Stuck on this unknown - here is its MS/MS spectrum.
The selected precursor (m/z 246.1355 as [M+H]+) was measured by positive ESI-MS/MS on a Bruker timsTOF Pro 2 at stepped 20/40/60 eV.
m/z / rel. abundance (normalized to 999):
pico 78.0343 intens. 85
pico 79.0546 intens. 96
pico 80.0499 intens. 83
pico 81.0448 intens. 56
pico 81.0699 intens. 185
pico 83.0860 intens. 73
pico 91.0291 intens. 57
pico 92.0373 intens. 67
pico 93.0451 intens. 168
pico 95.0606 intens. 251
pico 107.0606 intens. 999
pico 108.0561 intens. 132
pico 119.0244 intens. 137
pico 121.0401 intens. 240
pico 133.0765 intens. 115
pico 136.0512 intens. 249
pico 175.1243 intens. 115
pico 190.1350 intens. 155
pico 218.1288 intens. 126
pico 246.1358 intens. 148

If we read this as [M+H]+, the neutral should be 246.1355 - 1.0073 = 245.1282 Da.
10 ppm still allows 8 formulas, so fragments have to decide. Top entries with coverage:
C12H15N5O +2.3 ppm, 100%
C9H16FN5O2 -2.4 ppm, 73%
C10H20N3O2P -4.4 ppm, 68%
C12H15N5O (+2.3 ppm, RDBE 8) gives the best fit to the product ions.
Product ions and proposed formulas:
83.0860 C6H11+, loss of C6H5N5O
81.0699 C6H9+, loss of C6H7N5O
80.0499 C5H6N+, loss of C7H10N4O
79.0546 C6H7+, loss of C6H9N5O
78.0343 C5H4N+, loss of C7H12N4O
Bond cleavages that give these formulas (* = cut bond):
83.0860 *C1CCCCC1
81.0699 *C1CCCCC1
Formula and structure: C12H15N5O; O=C(NC1CCCCC1)c1ccc2nnnn2c1
